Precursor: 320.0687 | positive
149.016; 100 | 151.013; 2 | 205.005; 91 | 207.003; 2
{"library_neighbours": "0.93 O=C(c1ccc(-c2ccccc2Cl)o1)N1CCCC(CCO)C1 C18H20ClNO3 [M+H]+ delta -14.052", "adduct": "[M+H]+", "formula": "C16H14ClNO4", "precursor_ion": "C16H15ClNO4+", "fragments": "205.005 C11H6ClO2+; 149.016 C9H6Cl+", "groups": "carboxylic acid; amide; benzene ring; pyrrolidine; furan; aryl chloride", "smiles": "O=C(O)C1CCCN1C(=O)c1ccc(-c2ccccc2Cl)o1", "instrument": "Bruker timsTOF Pro 2", "collision_energy": "40 eV", "ccs": "243.0"}
